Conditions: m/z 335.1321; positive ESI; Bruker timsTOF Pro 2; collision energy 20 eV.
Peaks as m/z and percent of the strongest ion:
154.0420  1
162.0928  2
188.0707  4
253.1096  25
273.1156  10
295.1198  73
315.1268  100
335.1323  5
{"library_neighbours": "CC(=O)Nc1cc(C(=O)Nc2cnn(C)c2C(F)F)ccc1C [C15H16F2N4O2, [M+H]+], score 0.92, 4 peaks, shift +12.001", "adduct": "[M+H]+", "candidate_formulas": "C8H18ClF3N8O (+1.2 ppm), C16H16F2N4O2 (+2.1 ppm), C13H22F4O3S (+6.7 ppm); 67 CHNOPSFCl formulas within 10 ppm", "formula": "C16H16F2N4O2", "smiles": "CC(=O)N1CCc2cc(C(=O)Nc3c(C(F)F)n[nH]c3C)ccc21"}
